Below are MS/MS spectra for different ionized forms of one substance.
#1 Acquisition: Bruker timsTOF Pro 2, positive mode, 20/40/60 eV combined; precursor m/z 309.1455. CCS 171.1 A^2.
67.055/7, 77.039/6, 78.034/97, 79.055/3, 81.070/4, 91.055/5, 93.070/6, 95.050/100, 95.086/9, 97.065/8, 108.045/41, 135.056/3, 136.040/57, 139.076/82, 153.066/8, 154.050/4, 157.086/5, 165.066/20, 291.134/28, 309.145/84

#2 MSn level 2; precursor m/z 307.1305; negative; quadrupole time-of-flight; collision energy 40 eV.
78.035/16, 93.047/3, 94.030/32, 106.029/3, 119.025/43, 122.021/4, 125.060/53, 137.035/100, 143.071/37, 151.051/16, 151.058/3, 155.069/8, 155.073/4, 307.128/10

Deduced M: 308.1382 from 309.1455 as [M+H]+; 308.1378 from 307.1305 as [M-H]-.
Deduce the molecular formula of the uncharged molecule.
C15H20N2O5
For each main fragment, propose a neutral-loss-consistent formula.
from the [M+H]+ precursor, 139.076 C8H11O2+; 136.040 C7H6NO2+; 108.045 C6H6NO+; 95.050 C6H7O+; 78.034 C5H4N+
Give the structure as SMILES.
COc1cccnc1C(=O)NCC(C(=O)O)C1CCOCC1
